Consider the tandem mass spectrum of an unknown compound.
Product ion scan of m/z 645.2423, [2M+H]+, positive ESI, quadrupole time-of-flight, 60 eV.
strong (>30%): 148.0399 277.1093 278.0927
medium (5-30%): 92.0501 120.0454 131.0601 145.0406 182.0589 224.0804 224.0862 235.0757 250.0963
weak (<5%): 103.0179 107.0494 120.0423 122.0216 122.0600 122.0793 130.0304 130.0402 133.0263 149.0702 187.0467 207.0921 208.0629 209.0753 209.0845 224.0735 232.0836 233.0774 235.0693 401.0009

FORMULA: C16H14N6O2
SMILES: c1(-n2cnnn2)cc(NC(=O)c2cccc(C(N)=O)c2)ccc1C
